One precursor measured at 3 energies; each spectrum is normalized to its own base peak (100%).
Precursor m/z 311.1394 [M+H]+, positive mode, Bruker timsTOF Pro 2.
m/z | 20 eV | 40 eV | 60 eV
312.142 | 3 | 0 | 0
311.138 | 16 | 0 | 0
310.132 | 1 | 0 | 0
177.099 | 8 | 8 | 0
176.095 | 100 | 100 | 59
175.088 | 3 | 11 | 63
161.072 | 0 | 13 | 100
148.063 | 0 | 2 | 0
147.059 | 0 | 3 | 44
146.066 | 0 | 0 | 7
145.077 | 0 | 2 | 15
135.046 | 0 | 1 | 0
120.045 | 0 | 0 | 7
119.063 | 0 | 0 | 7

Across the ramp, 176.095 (C10H12N2O+) is the base peak at the low end and 161.072 (C9H9N2O+) at the high end.
1. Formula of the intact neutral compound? C18H18N2O3
2. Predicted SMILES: O=C(O)c1cccc(CN2CCN3CCOc4cccc2c43)c1
